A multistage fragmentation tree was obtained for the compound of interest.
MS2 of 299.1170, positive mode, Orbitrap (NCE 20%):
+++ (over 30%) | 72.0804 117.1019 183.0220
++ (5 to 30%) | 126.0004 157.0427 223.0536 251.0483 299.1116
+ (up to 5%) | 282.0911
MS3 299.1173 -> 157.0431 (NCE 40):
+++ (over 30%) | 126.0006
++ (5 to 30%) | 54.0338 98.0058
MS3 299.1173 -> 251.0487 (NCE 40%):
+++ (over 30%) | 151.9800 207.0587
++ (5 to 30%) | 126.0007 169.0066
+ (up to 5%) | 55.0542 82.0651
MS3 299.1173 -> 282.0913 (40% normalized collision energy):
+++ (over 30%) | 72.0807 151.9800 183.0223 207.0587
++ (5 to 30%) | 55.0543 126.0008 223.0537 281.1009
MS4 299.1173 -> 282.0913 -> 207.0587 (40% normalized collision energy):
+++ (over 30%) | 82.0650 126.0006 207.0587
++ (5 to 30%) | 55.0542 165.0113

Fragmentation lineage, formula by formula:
C12H19N4O3S+ -(C6H10N2O2)-> C6H9N2OS+
C12H19N4O3S+ -(CH8N2)-> C11H11N2O3S+
C12H19N4O3S+ -(H3N)-> C12H16N3O3S+ -(C2H5NO2)-> C10H11N2OS+
Q: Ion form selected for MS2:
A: [M+H]+
Q: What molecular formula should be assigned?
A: C12H18N4O3S
Q: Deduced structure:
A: N(C(=O)NC(C(N)=O)C(C)C)c1sccc1C(=O)NC
